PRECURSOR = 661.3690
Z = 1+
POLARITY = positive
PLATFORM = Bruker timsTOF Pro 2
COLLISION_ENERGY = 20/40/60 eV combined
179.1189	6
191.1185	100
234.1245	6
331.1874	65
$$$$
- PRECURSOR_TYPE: [2M+H]+
- Formula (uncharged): C16H22N6O2
- Molecular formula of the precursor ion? C32H45N12O4+
- Name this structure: 1-{[6-(2-methylmorpholin-4-yl)pyridin-3-yl]methyl}-3-[(1H-pyrazol-3-yl)methyl]urea
- Assigned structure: CC1CN(c2ccc(CNC(=O)NCc3cc[nH]n3)cn2)CCO1
